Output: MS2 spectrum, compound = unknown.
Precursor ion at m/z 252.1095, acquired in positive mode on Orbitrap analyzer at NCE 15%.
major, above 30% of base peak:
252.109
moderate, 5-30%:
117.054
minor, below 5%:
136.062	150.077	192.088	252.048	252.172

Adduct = [M+H]+
Neutral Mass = 251.1018
Precursor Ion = C10H14N5O3+
Formula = C10H13N5O3
Groups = ester; alcohol; methoxy; aniline nitrogen; imidazole; pyrimidine
Smiles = COC(=O)C(O)CCn1cnc2c(N)ncnc21
